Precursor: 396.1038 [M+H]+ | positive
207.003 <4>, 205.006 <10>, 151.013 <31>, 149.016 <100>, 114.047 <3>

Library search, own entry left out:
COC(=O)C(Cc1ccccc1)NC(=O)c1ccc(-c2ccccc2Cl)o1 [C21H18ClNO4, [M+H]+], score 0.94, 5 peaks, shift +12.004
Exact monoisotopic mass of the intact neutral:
395.0958
What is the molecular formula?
C19H22ClNO4S
Which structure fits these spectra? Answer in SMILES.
CCCCN(C(=O)c1ccc(-c2ccccc2Cl)o1)C1CCS(=O)(=O)C1
What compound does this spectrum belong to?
N-butyl-5-(2-chlorophenyl)-N-(1,1-dioxo-1lambda6-thiolan-3-yl)furan-2-carboxamide
Instrument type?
Bruker timsTOF Pro 2
Energy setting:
60 eV
CCS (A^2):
189.9
